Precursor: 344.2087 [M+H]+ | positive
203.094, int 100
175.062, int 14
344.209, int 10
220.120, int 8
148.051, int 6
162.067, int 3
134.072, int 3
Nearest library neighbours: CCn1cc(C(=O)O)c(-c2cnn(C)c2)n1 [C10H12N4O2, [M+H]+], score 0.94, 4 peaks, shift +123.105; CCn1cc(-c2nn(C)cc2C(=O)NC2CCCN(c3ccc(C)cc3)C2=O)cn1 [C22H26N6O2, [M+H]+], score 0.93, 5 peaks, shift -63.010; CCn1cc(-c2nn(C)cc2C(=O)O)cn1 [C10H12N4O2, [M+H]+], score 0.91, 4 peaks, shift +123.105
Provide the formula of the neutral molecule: C18H25N5O2
Exercise: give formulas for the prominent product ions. 220.120 C10H14N5O+; 203.094 C10H11N4O+; 175.062 C8H7N4O+; 162.067 C8H8N3O+; 148.051 C7H6N3O+
Deduced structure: CCn1cc(-c2nn(C)cc2C(=O)NC2CCOC3(CCC3)C2)cn1
Instrument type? Bruker timsTOF Pro 2
Energy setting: stepped 20/40/60 eV
Collision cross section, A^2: 195.9
